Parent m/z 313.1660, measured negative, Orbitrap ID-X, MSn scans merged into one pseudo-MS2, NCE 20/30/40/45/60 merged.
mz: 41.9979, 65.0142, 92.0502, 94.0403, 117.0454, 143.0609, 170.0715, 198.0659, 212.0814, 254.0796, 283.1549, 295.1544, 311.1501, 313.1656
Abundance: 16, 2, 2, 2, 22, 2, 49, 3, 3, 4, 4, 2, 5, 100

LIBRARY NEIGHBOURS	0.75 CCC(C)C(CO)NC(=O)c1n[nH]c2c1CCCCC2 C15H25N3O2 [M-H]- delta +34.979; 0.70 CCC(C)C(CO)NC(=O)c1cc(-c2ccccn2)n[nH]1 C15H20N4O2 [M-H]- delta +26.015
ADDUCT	[M-H]-
FORMULA	C17H22N4O2
PRECURSOR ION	C17H21N4O2-
SMILES	CCC(C)C(CO)NC(=O)c1cccc(Nc2ncccn2)c1
